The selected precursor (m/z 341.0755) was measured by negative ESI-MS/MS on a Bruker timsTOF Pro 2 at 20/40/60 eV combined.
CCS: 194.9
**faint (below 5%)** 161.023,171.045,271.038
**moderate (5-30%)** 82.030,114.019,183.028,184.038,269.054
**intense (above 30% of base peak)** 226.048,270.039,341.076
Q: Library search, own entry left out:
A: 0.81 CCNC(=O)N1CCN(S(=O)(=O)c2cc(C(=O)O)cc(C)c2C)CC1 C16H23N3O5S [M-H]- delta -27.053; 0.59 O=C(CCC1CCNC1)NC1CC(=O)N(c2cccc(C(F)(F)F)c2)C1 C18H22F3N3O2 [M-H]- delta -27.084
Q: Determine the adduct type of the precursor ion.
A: [M-H]-
Q: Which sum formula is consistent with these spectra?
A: C15H13F3N2O4
Q: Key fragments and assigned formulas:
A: 270.039 C12H7F3NO3-, 269.054 C12H8F3N2O2-, 82.030 C4H4NO-
Q: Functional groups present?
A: ester, amide, benzene ring, trifluoromethyl
Q: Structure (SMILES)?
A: c1cc(-c2noc(C)c2C(=O)OC(C)C(N)=O)ccc1C(F)(F)F
